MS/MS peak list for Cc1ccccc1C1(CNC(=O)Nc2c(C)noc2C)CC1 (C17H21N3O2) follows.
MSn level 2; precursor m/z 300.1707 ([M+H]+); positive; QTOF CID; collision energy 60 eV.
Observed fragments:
91.0548 (69, C7H7+), 103.0546 (21, C8H7+), 105.0703 (86, C8H9+), 115.0547 (100, C9H7+), 117.0701 (36, C9H9+), 128.0623 (25, C10H8+), 129.0706 (43, C10H9+), 130.0759 (34)
Ion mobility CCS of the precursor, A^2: 171.2
